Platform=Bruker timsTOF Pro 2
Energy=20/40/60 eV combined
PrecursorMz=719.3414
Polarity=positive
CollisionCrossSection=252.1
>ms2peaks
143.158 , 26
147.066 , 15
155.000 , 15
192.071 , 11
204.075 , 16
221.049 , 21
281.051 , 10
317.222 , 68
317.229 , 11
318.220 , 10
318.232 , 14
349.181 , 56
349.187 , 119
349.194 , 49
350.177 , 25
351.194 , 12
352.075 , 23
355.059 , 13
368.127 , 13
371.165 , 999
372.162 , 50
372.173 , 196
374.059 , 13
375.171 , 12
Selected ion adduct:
[2M+Na]+
Which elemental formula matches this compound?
C15H23F3N4O2
Which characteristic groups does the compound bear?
amide; methoxy; trifluoromethyl
Structure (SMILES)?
CCCC(OC)C(=O)N(C)Cc1nnc2n1CC(C(F)(F)F)CC2
